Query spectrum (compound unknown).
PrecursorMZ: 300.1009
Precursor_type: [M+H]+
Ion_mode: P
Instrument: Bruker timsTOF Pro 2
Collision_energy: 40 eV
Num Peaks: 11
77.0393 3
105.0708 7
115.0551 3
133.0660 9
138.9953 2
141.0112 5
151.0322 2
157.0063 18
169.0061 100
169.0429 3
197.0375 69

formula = C14H18ClNO4
smiles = C(CN(C)Cc1cc(Cl)c2c(c1)OCCCO2)C(=O)O
